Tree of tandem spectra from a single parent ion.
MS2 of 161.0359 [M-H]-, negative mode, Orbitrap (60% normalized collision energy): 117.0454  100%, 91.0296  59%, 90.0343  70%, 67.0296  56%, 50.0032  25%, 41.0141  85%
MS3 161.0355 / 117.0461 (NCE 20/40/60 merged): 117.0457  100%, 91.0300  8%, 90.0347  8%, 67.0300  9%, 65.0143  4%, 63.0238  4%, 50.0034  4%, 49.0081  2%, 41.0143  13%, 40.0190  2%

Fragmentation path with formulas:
C8H5N2O2-, minus CO2 gives C7H5N2-
Formula	C8H6N2O2
Smiles	O=C(O)c1ccc2cncn2c1
